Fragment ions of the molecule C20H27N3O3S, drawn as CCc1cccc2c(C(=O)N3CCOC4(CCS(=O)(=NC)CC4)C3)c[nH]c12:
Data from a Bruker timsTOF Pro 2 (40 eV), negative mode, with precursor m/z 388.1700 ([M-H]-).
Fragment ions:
78.0006: 0.04 = CH4NOS- / 129.0572: 0.02 / 143.0750: 0.06 = C10H9N- / 144.0820: 0.66 = C10H10N- / 171.0677: 0.18 / 172.0767: 0.04 = C11H10NO- / 199.0870: 0.07 = C12H11N2O- / 213.1025: 0.04 = C13H13N2O- / 213.1068: 0.02 = C10H17N2OS- / 227.1204: 0.03 = C14H15N2O- / 269.1293: 0.17 = C16H17N2O2- / 281.1295: 0.05 = C17H17N2O2- / 296.1514: 0.08 / 309.1614: 0.18 = C19H21N2O2- / 311.1770: 0.61 = C19H23N2O2- / 340.2025: 0.04 / 358.1316: 0.03 = C19H22N2O3S- / 388.1705: 1.00 = C20H26N3O3S-
